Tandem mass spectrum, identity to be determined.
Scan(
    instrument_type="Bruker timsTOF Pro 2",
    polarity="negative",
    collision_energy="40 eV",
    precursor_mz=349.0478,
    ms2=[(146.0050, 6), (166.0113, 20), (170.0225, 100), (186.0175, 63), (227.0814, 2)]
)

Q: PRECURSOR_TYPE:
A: [M-H]-
Q: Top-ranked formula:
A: C13H13F3N2O4S
Q: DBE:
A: 7
Q: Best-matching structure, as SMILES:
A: CCCN(CC(=O)O)S(=O)(=O)c1ccc(C(F)(F)F)cc1C#N
